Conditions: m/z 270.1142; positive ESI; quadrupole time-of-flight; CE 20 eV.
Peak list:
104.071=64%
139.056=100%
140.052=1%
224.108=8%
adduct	[M+H]+
formula	C13H16FNO4
fragments	224.108 C12H15FNO2+, 139.056 C8H8FO+, 104.071 C4H10NO2+
rdbe	6
groups	carboxylic acid; amide; methoxy; benzene ring; aryl fluoride
smiles	CCC(NC(=O)Cc1ccc(OC)c(F)c1)C(=O)O
